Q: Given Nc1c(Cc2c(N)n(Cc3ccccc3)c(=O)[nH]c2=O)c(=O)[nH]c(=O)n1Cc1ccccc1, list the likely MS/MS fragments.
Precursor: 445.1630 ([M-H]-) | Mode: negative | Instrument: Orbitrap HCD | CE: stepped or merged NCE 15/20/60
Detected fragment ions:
strong (>30%): 216.0765
medium (5-30%): 41.9979 [CNO-] 83.0243 228.0766
weak (<5%): 65.9978
